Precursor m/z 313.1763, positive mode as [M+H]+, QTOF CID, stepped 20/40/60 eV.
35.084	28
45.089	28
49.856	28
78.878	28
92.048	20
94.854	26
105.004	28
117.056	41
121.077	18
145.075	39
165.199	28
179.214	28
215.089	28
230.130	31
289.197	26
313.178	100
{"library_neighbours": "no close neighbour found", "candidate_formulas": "C12H25FN2O6 (-2.1 ppm), C16H20N6O (-2.7 ppm), C13H29FN2OS2 (-4.8 ppm); 28 CHNOPSFCl formulas within 10 ppm", "formula": "C16H20N6O", "precursor_ion": "C16H21N6O+", "fragments": "230.130 C13H16N3O+, 145.075 C9H9N2+, 117.056 C8H7N+", "smiles": "N(Cc1cnnn1C)C1CC(=O)N(C2CC2)C1c1cccnc1"}
